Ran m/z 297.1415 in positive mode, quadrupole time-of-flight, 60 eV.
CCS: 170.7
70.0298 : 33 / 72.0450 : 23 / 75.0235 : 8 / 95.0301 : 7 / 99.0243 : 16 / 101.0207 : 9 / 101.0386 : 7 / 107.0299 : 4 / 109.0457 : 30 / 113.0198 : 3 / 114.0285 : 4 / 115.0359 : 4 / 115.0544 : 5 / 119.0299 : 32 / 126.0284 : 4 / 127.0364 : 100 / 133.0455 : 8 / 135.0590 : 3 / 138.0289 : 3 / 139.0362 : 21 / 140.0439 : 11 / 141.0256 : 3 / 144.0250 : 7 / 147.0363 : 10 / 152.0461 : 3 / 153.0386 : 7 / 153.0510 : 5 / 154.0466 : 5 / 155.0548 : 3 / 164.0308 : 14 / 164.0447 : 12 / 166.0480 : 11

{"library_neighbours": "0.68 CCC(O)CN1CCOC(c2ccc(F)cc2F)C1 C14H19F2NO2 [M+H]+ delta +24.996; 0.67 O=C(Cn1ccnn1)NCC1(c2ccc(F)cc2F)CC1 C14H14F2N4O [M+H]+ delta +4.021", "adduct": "[M+H]+", "candidate_formulas": "C15H18F2N2O2 (+2.0 ppm), C20H21Cl (+3.5 ppm), C10H19ClF2N6 (+4.9 ppm), C11H25N2O3PS (+6.3 ppm), C17H25ClS (-7.9 ppm); 25 CHNOPSFCl formulas within 10 ppm", "formula": "C15H18F2N2O2", "fragments": "164.0308 C9H4F2N+; 139.0362 C8H5F2+; 127.0364 C7H5F2+; 72.0450 C3H6NO+; 70.0298 C3H4NO+", "name": "2-(3,4-difluorophenyl)-N-(2-methylcyclopropyl)morpholine-4-carboxamide", "smiles": "CC1CC1NC(=O)N1CCOC(c2ccc(F)c(F)c2)C1"}
